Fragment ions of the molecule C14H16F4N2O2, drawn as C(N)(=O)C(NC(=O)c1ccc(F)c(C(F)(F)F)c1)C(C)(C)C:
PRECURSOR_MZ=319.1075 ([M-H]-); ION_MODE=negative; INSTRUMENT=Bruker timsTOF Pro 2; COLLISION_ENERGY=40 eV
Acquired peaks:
strong (>30%): 98.0126 155.0825 163.0179 218.0235 262.0383
medium (5-30%): 143.0112 199.0253 201.0206 202.0279 206.0235 217.0157 221.0167 244.0267 246.0181 261.0305
weak (<5%): 319.1065
CCS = 168.1
